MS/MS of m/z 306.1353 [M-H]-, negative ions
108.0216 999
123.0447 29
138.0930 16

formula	C16H21NO5
smiles	C1C(C(=O)O)CCCN1C(=O)CCOc1ccccc1OC
instrument	Bruker timsTOF Pro 2
collision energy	60 eV
ccs	184.9
